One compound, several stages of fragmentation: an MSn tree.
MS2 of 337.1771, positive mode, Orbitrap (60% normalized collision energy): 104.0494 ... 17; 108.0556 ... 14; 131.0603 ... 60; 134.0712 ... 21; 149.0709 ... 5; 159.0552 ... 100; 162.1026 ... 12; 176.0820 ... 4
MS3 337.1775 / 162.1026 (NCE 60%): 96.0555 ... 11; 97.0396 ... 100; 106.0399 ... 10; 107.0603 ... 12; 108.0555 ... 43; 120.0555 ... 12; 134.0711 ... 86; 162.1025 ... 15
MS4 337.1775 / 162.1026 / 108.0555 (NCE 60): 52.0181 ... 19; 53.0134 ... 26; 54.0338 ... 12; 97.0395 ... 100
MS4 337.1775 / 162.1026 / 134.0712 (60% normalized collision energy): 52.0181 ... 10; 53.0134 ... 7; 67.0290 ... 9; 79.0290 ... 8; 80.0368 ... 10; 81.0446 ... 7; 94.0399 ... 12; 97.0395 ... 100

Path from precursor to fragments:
C18H21N6O+, minus C9H9N3O gives C9H12N3+, minus C4H6 gives C5H6N3+
C18H21N6O+, minus C9H9N3O gives C9H12N3+, minus C2H4 gives C7H8N3+
Adduct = [M+H]+
Formula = C18H20N6O
Smiles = Cc1cnc2cc(C(=O)NC3CCCN(c4ncccn4)C3)ccn12
